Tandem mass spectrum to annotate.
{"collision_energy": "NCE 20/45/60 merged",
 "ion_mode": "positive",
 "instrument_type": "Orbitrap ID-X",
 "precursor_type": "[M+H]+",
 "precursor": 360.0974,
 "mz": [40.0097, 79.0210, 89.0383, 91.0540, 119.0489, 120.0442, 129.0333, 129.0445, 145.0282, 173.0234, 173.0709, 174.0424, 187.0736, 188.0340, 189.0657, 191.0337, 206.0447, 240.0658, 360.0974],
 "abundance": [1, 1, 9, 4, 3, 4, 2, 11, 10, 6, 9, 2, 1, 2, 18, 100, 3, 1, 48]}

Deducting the [M+H]+ adduct from the precursor gives 360.0974 - 1.0073 = 359.0901 Da.
54 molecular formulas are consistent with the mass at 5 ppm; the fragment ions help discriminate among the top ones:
C10H11F2N9O4 -0.2 ppm, 99%
C12H17N5O6S +0.5 ppm, 99%
C20H13N3O4 -1.3 ppm, 99%
C11H15FN7O4P -1.7 ppm, 99%
Rather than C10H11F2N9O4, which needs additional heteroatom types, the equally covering C20H13N3O4 is selected (-1.3 ppm, RDBE 16).
Which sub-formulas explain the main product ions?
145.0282 C9H5O2+, loss of C11H9N3O2
120.0442 C7H6NO+, loss of C13H8N2O3
119.0489 C8H7O+, loss of C12H7N3O3
Assign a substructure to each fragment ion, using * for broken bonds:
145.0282 *c1cc2ccccc2oc1=O
120.0442 *c1ccc2oc(*)nc2c1
Thus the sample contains 3-[3-(2-ethyl-1,3-benzoxazol-5-yl)-1,2,4-oxadiazol-5-yl]-2H-chromen-2-one (C20H13N3O4), drawn as CCc1nc2cc(-c3noc(-c4cc5ccccc5oc4=O)n3)ccc2o1.
